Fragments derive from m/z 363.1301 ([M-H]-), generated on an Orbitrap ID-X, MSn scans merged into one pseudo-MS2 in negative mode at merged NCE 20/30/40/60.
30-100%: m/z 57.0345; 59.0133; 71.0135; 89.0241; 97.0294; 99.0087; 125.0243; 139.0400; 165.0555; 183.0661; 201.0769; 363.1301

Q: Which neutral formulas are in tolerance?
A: C18H27Cl2FO2 (+0.4 ppm), C9H23ClF2N8OS (+0.5 ppm), C19H25ClN2OS (-0.6 ppm), C15H24O10 (+1.2 ppm); 46 CHNOPSFCl formulas within 5 ppm
Q: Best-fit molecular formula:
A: C15H24O10
Q: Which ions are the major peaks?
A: 183.0661 C9H11O4-, 125.0243 C6H5O3-, 59.0133 C2H3O2-
Q: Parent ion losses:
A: C6H12O6 (a hexose) to 183.0661
Q: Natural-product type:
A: Terpenoids > Monoterpenoids
Q: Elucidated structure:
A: CC1(O)CC(O)C2(O)C=COC(OC3OC(CO)C(O)C(O)C3O)C12
Q: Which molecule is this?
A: Harpagide
Q: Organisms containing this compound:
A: Scrophularia ningpoensis, Harpagophytum procumbens, Ajuga reptans, among others
